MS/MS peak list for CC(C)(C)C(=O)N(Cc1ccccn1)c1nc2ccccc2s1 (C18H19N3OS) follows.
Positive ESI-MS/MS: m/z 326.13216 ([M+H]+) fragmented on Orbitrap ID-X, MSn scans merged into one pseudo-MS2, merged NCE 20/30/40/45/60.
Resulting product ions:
Peak m/z	RA
326.13210	1.00
252.05897	0.27
241.06676	0.44
240.05898	0.10
225.04811	0.85
224.04031	0.26
182.06340	0.31
107.06021	0.12
97.01048	0.27
93.05715	0.22
79.04150	0.10
57.06974	0.20
